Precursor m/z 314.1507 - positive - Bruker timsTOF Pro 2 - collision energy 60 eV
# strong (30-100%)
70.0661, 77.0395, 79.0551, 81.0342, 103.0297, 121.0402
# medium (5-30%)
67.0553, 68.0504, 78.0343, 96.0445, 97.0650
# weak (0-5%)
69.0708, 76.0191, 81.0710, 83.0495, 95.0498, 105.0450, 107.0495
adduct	[M+H]+
formula	C17H19N3O3
name	rac-6-({1-[(1R,2S,4S)-7-oxabicyclo[2.2.1]heptane-2-carbonyl]pyrrolidin-3-yl}oxy)pyridine-3-carbonitrile
smiles	N#Cc1ccc(OC2CCN(C(=O)C3CC4CCC3O4)C2)nc1
